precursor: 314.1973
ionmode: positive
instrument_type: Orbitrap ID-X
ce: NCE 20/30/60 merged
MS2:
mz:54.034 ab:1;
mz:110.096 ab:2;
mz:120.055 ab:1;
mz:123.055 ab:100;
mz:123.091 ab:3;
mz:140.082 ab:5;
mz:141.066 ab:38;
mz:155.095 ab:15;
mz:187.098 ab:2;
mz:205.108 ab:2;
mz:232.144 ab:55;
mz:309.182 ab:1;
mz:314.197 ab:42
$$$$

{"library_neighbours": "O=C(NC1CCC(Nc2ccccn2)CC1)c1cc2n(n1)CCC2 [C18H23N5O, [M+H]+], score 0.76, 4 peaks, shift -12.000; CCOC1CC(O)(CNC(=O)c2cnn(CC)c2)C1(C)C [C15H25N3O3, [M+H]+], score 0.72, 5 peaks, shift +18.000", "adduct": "[M+H]+", "candidate_formulas": "C13H28FNO6 (-0.1 ppm), C17H31NS2 (+0.7 ppm), C17H23N5O (-0.8 ppm), C12H23F4N5 (+3.4 ppm), C14H29F2NO2S (+4.2 ppm); 9 CHNOPSFCl formulas within 5 ppm", "formula": "C17H23N5O", "smiles": "Cc1cnn(C2CC3CCC(C2)N3C(=O)c2cc(C)n(C)n2)c1"}
